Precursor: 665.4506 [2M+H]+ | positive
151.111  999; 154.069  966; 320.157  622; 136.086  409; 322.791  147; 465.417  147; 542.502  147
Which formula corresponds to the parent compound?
C18H28N4O2
Peak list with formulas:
151.111 C10H15O+; 136.086 C7H10N3+
Which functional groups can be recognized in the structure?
amide; alcohol
Best-matching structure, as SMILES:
C1(CNC(=O)C=C2CCC(C)(C)CC2)CC(c2nnc[nH]2)CC1O
Instrument:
Bruker timsTOF Pro 2
Energy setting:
60 eV
CCS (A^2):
262.0
